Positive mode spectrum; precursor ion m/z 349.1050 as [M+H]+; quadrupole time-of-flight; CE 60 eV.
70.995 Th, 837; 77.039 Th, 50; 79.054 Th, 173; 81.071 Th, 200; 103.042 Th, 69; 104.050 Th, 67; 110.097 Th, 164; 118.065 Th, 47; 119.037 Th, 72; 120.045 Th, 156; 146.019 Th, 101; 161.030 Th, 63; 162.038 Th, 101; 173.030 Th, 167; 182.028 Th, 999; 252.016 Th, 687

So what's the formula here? C17H20N2O2S2
Main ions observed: 252.016 C11H10NO2S2+, 81.071 C6H9+, 79.054 C6H7+
Peaks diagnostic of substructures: 77.039 = phenyl
Which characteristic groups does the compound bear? sulfone, tertiary amine, benzene ring, pyrrolidine, thiazole
Structure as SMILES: CS(=O)(=O)c1ccc(-c2nc(CN3C4CCC3CC4)cs2)cc1
